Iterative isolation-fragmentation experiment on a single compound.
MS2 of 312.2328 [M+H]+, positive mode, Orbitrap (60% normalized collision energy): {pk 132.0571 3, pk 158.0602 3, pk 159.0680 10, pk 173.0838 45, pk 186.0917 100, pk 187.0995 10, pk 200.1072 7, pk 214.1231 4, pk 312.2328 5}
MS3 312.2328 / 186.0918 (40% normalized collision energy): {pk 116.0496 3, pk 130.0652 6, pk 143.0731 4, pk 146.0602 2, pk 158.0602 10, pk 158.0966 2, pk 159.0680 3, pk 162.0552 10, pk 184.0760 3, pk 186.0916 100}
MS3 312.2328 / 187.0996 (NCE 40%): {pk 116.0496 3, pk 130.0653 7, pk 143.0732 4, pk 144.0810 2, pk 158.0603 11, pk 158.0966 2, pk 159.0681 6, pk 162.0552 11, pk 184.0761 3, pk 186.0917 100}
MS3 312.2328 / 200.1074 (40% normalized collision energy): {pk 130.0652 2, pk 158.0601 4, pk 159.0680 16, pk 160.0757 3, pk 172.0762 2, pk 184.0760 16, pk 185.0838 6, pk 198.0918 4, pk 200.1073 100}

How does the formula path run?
C21H30NO+, minus C9H18 gives C12H12NO+
C21H30NO+, minus C9H17 gives C12H13NO+
C21H30NO+, minus C8H16 gives C13H14NO+
Elemental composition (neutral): C21H29NO. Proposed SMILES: CCCCC=CCCCCCc1cc(=O)c2ccccc2n1C. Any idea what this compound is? (Z)-1-Methyl-2-(undec-6-enyl)quinolin-4(1H)-one.
